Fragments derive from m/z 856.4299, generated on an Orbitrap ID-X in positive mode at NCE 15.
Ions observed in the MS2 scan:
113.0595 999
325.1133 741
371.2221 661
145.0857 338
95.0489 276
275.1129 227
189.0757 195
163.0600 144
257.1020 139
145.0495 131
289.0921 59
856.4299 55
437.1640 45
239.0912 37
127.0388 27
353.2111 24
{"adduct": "[M+NH4]+", "neutral_mass": "838.3987", "precursor_ion": "C42H66NO17+", "fragments": "371.2221 C23H31O4+, 325.1133 C12H21O10+, 145.0857 C7H13O3+, 113.0595 C6H9O2+, 95.0489 C6H7O+", "formula": "C42H62O17", "rdbe": "12", "class": "Organooxygen compounds / Carbohydrates and carbohydrate conjugates", "np_class": "Terpenoids; Steroids", "groups": "lactone, alcohol, methoxy, glycoside, epoxide, steroid-type tetracycle", "smiles": "OC1C(O)C(COC2OC(CO)C(O)C(O)C2O)OC(OC2C(C)OC(OC3CCC4(C)C(CCC56OC57CC=C(C5=CC(=O)OC5)C7(C)CCC46)C3)CC2OC)C1O", "name": "Dehydroadynerigenin beta-neritrioside"}
